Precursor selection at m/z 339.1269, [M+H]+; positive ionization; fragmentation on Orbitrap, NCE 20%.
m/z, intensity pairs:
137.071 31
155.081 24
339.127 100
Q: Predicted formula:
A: C18H18N4OS
Q: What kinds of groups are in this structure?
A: amide, benzene ring, pyrazole, thiazole
Q: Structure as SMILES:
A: CCn1nc(C(=O)Nc2nc3c(s2)CCc2ccccc2-3)cc1C
